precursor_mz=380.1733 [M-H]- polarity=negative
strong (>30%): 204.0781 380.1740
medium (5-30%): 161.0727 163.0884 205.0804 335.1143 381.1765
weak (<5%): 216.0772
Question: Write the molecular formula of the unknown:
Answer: C20H23N5O3
Question: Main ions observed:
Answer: 335.1143 C18H15N4O3-; 204.0781 C10H10N3O2-; 161.0727 C9H9N2O-
Question: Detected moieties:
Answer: amide, urea, benzene ring, pyridine
Question: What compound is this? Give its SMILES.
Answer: CN(C)C(=O)Nc1ccc(CNC(=O)c2ccnc(NC(=O)C3CC3)c2)cc1
Question: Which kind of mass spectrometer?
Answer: Bruker timsTOF Pro 2
Question: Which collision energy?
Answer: 20 eV
Question: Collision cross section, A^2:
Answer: 205.1
